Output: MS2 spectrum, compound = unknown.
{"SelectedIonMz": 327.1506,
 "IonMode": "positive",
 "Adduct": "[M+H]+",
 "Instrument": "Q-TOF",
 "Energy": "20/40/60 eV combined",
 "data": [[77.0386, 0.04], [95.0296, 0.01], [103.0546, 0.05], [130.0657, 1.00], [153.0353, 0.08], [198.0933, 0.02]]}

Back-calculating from [M+H]+, 327.1506 - 1.0073 yields a neutral mass of 326.1433 Da.
Formula: C19H19FN2O2, +0.8 ppm, RDBE 11 (one of 41 candidates at 10 ppm).
Fragments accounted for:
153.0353 C8H6FO2+, loss of C11H14N2
77.0386 C6H5+, loss of C13H15FN2O2; phenyl
Fragmentation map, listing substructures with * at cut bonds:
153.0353 *C(=O)c1cc(F)ccc1OC
What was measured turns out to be c1cc(OC)c(C(=O)N(CC)Cc2ccc3[nH]ccc3c2)cc1F, i.e. C19H19FN2O2.
